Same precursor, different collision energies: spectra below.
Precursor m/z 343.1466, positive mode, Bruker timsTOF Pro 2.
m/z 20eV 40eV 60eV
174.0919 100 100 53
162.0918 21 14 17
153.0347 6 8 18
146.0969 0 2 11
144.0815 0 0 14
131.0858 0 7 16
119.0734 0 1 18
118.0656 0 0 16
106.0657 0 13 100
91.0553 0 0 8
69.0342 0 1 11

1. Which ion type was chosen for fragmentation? [M+H]+
2. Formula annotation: C19H19FN2O3
3. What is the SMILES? COc1ccc(C(=O)NCc2ccc(N3CCCC3=O)cc2)c(F)c1
